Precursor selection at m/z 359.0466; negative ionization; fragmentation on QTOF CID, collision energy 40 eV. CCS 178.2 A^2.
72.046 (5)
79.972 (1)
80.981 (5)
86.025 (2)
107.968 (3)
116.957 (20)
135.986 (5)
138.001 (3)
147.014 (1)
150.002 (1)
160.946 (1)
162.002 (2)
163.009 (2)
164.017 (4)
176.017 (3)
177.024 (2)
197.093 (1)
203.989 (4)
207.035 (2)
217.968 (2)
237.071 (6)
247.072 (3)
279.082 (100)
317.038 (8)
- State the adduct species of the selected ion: [M-H]-
- Deduce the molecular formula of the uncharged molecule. C14H17ClN2O5S
- Losses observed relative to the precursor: C2H2O (ketene) to 317.038
- Structure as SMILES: CC(=O)N(CC(=O)O)CC1CN(C(=O)c2ccc(Cl)s2)CCO1
